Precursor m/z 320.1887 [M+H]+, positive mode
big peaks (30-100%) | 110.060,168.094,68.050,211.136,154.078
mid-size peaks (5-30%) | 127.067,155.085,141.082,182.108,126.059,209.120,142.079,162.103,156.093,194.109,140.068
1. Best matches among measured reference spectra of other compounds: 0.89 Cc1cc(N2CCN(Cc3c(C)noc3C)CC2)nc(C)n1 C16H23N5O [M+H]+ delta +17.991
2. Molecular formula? C16H22FN5O
3. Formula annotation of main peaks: 211.136 C10H16FN4+; 168.094 C8H11FN3+; 154.078 C7H9FN3+; 110.060 C6H8NO+; 68.050 C4H6N+
4. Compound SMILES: n1cnc(N2CCN(Cc3c(C)noc3C)CC2)c(F)c1CC
5. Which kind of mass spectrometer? Bruker timsTOF Pro 2
6. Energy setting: 40 eV
7. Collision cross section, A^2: 181.8
